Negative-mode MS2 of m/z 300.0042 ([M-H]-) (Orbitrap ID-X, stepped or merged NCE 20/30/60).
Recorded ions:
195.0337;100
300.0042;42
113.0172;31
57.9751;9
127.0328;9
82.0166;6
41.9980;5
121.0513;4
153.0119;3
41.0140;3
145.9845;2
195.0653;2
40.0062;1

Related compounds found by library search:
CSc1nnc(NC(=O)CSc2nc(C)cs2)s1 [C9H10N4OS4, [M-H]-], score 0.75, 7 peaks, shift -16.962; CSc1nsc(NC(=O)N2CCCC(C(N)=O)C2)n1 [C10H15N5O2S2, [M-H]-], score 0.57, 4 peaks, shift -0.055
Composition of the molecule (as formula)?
C9H11N5OS3
Parent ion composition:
C9H10N5OS3-
Major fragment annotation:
127.0328 C5H7N2S-; 113.0172 C4H5N2S-; 57.9751 CNS-
Identify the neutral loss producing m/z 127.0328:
C4H3N3OS2
List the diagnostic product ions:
41.9980 = cyanate
Equivalents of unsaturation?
7
Functional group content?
amide; thioether; imidazole
Structure, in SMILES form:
CSc1nnc(NC(=O)CSc2nccn2C)s1
